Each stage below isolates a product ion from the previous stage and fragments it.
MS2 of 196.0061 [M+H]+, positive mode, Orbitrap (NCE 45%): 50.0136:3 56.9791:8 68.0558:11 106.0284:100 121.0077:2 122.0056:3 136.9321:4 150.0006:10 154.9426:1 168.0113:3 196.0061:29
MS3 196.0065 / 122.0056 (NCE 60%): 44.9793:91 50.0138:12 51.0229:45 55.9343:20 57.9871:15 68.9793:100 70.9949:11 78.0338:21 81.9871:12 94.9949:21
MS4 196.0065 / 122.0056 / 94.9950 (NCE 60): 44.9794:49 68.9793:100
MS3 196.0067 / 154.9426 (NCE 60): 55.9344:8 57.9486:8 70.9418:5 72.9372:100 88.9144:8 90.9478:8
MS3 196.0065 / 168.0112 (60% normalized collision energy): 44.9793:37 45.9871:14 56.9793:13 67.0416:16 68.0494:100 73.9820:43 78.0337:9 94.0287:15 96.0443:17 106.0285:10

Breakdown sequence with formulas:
C8H6NO3S+, minus C2H2O3 gives C6H4NS+, minus CHN gives C5H3S+
C8H6NO3S+, minus CO gives C7H6NO2S+
FORMULA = C8H5NO3S
SMILES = O=C(O)c1csc(-c2ccco2)n1
